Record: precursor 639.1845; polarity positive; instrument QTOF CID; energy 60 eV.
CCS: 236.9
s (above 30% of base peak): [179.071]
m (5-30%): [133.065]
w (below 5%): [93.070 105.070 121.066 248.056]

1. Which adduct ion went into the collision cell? [2M+H]+
2. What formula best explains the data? C16H17NO4S
3. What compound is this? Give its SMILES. CC(NC(=O)Cc1ccsc1)c1ccc(OCC(=O)O)cc1
